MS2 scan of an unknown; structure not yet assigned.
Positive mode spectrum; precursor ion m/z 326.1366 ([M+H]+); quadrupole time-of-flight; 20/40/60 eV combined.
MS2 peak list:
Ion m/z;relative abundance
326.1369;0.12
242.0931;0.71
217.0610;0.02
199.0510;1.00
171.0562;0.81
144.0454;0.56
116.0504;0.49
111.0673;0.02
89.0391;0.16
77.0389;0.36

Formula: C15H15N7O2. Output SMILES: n1cc(Oc2ccccc2)ncc1C(=O)NC(C)c1nnnn1C. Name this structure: N-[1-(1-methyl-1H-1,2,3,4-tetrazol-5-yl)ethyl]-5-phenoxypyrazine-2-carboxamide.
